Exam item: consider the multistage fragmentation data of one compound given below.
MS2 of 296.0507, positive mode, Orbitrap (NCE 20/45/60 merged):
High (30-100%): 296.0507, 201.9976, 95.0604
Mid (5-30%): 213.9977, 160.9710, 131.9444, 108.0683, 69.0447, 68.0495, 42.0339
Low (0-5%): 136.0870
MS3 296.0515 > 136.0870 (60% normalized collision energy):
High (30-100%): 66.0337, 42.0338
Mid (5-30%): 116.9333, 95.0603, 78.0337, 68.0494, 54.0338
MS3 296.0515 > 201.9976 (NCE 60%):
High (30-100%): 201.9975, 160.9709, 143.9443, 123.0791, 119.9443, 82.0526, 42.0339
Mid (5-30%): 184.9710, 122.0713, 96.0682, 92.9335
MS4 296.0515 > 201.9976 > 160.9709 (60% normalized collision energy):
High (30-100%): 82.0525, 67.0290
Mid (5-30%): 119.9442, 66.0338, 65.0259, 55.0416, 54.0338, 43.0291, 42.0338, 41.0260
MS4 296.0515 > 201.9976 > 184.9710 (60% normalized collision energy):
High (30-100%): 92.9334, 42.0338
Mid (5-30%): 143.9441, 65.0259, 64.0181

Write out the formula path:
C11H15BrN5+ -(C4H5BrN2)-> C7H10N3+
C11H15BrN5+ -(C5H6N2)-> C6H9BrN3+ -(C2H3N)-> C4H6BrN2+
C11H15BrN5+ -(C5H6N2)-> C6H9BrN3+ -(H3N)-> C6H6BrN2+
adduct: [M+H]+
formula: C11H14BrN5
smiles: n1c(C)nc(C)c(Br)c1NCCc1ccn[nH]1
